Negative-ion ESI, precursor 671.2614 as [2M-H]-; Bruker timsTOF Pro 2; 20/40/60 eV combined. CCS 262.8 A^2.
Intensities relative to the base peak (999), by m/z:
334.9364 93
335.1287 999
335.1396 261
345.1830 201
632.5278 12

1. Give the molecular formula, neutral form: C17H16N6O2
2. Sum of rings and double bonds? 13
